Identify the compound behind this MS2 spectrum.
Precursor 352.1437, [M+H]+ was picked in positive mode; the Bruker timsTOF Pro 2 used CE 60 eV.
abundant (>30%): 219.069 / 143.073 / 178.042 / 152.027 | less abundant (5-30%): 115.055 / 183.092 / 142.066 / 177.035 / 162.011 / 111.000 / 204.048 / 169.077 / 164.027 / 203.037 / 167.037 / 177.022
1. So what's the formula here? C17H22ClN3O3
2. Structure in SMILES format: COCC(CO)NC(=O)Cc1c(C)nn(-c2ccc(Cl)cc2)c1C
